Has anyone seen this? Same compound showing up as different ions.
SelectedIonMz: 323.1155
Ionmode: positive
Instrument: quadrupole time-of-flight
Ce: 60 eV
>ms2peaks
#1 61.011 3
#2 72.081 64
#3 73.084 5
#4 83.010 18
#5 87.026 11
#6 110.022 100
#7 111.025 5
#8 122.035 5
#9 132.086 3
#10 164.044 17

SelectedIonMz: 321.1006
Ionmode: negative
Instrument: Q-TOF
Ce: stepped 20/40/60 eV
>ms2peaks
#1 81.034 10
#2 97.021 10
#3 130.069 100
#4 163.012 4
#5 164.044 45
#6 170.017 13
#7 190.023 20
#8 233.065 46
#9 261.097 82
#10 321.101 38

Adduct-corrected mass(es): 322.1082 from 323.1155 as [M+H]+, 322.1079 from 321.1006 as [M-H]-.
1. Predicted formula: C12H17F3N4OS
2. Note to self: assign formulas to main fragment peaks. from the [M+H]+ precursor, 164.044 C5H5F3N3+; 122.035 C5H4N3O+; 87.026 C4H7S+; 83.010 C2H2F3+; 72.081 C4H10N+
3. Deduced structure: CC1(C)CN(C(=O)Nc2cnn(CC(F)(F)F)c2)CCS1
4. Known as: 2,2-dimethyl-N-[1-(2,2,2-trifluoroethyl)-1H-pyrazol-4-yl]thiomorpholine-4-carboxamide
